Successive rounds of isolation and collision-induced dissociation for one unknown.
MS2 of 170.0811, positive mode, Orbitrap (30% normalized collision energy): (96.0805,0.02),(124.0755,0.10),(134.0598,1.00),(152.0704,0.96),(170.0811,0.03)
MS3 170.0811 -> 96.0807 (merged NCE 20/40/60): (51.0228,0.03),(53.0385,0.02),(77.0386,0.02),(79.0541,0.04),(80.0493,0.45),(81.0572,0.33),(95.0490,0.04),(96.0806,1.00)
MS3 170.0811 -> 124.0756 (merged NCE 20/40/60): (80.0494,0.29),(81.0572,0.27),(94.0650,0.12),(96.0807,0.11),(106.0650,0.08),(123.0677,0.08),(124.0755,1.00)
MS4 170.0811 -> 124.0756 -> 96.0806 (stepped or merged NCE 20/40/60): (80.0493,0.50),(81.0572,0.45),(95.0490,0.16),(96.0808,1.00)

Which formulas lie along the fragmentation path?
C8H12NO3+ -(C2H2O3)-> C6H10N+
C8H12NO3+ -(CH2O2)-> C7H10NO+ -(CO)-> C6H10N+
- Precursor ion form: [M+H]+
- Which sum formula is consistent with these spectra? C8H11NO3
- So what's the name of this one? pyridoxine
- Which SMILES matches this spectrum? Cc1ncc(CO)c(CO)c1O
